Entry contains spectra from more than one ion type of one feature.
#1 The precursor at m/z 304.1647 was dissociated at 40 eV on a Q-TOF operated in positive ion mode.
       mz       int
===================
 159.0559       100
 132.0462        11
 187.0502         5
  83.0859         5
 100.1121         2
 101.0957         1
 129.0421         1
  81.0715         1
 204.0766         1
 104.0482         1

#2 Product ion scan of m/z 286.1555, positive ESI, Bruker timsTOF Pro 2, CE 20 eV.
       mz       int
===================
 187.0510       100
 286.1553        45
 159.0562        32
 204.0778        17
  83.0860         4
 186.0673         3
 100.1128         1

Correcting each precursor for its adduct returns 303.1574 from 304.1647 as [M+H]+; 303.1588 from 286.1555 as [M+H-H2O]+.
formula: C16H21N3O3
fragments: from the [M+H-H2O]+ precursor, 204.0778 C10H10N3O2+; 187.0510 C10H7N2O2+; 159.0562 C9H7N2O+; 83.0860 C6H11+
name: N-(3-hydroxy-2,3-dimethylbutan-2-yl)-2-(1-oxo-1,2-dihydrophthalazin-2-yl)acetamide
smiles: CC(C)(O)C(C)(C)NC(=O)Cn1ncc2ccccc2c1=O
